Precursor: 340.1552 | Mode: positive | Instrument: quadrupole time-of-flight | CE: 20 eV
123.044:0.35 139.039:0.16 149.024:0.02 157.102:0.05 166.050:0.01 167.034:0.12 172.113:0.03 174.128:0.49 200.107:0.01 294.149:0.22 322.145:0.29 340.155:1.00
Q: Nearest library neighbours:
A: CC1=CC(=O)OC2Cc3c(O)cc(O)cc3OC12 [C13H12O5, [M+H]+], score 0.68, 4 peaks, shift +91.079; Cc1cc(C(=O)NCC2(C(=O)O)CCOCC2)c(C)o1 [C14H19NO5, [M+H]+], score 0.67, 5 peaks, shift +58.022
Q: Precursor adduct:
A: [M+H]+
Q: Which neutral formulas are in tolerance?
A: C21H17N5 (-1.4 ppm), C20H21NO4 (+2.6 ppm), C12H22F5NO4 (+3.0 ppm), C12H26ClN5O2S (-4.9 ppm), C10H22ClF4N5O (+8.9 ppm); 47 CHNOPSFCl formulas within 10 ppm
Q: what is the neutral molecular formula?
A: C20H21NO4
Q: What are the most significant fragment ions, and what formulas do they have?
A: 322.145 C20H20NO3+, 294.149 C19H20NO2+, 174.128 C12H16N+, 172.113 C12H14N+, 167.034 C8H7O4+, 157.102 C12H13+, 139.039 C7H7O3+, 123.044 C7H7O2+
Q: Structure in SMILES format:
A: Cc1coc(CC(=O)O)c1C(=O)N1Cc2cccc3c2C(CCC3)C1
